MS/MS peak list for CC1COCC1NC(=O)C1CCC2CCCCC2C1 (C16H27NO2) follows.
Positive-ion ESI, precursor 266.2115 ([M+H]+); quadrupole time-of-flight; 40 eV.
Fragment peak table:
strong (>30%): 81.071 [C6H9+] 95.086 [C7H11+]
medium (5-30%): 67.055 [C5H7+] 79.055 [C6H7+] 102.092 [C5H12NO+] 137.133 [C10H17+] 266.213 [C16H28NO2+]
weak (<5%): 85.065 [C5H9O+] 93.071 [C7H9+] 182.155 [C11H20NO+]
CCS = 167.7
